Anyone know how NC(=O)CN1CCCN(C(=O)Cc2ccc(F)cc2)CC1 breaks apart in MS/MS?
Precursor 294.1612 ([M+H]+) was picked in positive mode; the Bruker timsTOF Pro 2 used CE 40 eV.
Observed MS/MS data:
70.065/8 82.065/5 83.029/3 84.082/7 85.076/3 96.081/3 101.071/5 109.045/100 112.099/3 113.108/67 115.087/4 135.061/13 158.129/18 178.102/3 194.098/18 206.098/89
